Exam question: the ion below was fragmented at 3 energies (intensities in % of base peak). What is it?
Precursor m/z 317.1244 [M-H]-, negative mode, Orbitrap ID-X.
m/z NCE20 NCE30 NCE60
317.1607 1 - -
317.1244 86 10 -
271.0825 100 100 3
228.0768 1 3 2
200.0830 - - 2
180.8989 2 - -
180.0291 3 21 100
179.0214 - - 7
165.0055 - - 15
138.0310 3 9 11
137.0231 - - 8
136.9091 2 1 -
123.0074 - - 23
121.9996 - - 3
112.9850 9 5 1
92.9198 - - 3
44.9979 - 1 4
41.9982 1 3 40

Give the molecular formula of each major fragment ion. 271.0825 C13H11N4O3-, 138.0310 C5H4N3O2-, 123.0074 C4HN3O2-, 41.9982 CNO-. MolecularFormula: C15H18N4O4. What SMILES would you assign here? CCOC(=O)N(C)c1c(N)n(Cc2ccccc2)c(=O)[nH]c1=O.
